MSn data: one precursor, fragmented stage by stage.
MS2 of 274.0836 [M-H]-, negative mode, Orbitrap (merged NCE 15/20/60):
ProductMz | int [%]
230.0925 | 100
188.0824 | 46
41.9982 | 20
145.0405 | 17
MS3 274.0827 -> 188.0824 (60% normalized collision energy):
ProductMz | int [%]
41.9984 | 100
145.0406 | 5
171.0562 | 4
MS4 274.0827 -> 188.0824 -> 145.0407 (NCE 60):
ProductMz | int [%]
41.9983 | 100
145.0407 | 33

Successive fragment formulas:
C13H12N3O4- -(C3H2O3)-> C10H10N3O- -(C2H5N)-> C8H5N2O-
Which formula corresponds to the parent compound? C13H13N3O4. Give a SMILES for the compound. CC(NC(=O)CC(=O)O)c1nc(=O)c2ccccc2[nH]1.
